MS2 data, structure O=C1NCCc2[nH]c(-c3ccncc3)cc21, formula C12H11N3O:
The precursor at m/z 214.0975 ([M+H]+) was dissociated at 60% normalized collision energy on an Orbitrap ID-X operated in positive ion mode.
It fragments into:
104.0492 3 = C7H6N+ / 130.0649 3 / 142.0524 5 = C9H6N2+ / 144.0807 3 / 155.0602 2 = C10H7N2+ / 156.0681 5 = C10H8N2+ / 157.0760 72 = C10H9N2+ / 158.0838 100 = C10H10N2+ / 169.0761 4 = C11H9N2+ / 171.0918 9 = C11H11N2+ / 186.1029 3 = C11H12N3+ / 214.0982 5 = C12H12N3O+
